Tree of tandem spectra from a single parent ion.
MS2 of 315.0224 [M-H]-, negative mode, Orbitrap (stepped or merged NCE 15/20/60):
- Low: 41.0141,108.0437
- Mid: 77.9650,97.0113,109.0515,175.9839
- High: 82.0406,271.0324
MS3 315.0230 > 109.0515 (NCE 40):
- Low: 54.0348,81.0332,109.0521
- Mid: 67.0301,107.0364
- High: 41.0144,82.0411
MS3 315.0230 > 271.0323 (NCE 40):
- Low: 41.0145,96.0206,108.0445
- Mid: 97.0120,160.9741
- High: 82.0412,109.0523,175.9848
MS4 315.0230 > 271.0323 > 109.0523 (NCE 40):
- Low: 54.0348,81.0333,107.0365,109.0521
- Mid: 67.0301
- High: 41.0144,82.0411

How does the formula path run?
C10H11N4O4S2- -(C6H6O4S2)-> C4H5N4-
C10H11N4O4S2- -(CO2)-> C9H11N4O2S2- -(C5H6O2S2)-> C4H5N4-
- Empirical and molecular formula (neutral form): C10H12N4O4S2
- 2D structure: Cc1cc(S(=O)(=O)NCCc2ncn[nH]2)sc1C(=O)O
